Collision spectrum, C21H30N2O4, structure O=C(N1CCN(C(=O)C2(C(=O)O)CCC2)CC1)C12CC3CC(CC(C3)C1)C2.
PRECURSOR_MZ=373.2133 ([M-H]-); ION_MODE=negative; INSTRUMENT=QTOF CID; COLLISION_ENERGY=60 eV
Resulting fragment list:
+++ [>30%]: 96.046 [C5H6NO-] 97.066 124.077 [C7H10NO-] 178.124 [C11H16NO-]
++ [5-30%]: 204.139 [C13H18NO-] 247.182 [C15H23N2O-]
